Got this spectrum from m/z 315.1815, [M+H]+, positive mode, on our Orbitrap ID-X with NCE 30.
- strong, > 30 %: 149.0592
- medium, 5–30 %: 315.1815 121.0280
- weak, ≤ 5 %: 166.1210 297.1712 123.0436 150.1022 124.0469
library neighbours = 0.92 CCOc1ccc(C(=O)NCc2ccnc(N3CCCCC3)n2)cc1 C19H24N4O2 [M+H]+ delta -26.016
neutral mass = 314.1743
candidate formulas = C17H22N4O2 (-0.2 ppm), C13H27FO7 (+0.5 ppm), C14H26ClF3N2 (+1.8 ppm); 16 CHNOPSFCl formulas within 5 ppm
formula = C17H22N4O2
fragments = 166.1210 C8H14N4+, 149.0592 C9H9O2+, 121.0280 C7H5O2+
groups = amide; benzene ring; pyrimidine
smiles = CCOc1ccc(C(=O)NCc2cc(C)nc(N(C)C)n2)cc1
